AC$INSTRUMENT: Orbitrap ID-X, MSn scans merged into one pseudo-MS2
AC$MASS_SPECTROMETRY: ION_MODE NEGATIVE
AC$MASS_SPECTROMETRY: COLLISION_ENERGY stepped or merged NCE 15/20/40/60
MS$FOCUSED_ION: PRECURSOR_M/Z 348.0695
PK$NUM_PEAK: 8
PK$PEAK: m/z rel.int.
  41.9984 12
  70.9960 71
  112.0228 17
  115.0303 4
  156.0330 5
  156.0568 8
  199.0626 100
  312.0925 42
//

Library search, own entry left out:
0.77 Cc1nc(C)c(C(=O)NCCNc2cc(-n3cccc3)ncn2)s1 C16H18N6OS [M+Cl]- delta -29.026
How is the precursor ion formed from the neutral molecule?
[M+Cl]-
Elemental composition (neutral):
C15H15N5OS
Fragment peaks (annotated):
312.0925 C15H14N5OS-; 199.0626 C10H7N4O-; 156.0568 C9H6N3-; 112.0228 C5H6NS-; 41.9984 CNO-
Neutral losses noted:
ClH (hydrogen chloride) to 312.0925
How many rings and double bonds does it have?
11
Tentative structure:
Cc1nc(-c2cccc(NC(=O)c3sc(C)nc3C)c2)n[nH]1
